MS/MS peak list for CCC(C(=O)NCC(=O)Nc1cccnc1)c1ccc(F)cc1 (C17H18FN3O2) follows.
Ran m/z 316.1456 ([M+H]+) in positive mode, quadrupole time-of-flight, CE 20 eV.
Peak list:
95.061   49 (C5H7N2+)
109.045   10 (C7H6F+)
137.077   50 (C9H10F+)
152.083   100
166.104   19 (C10H13FN+)
194.099   6 (C11H13FNO+)
222.093   12 (C12H13FNO2+)
316.146   57 (C17H19FN3O2+)
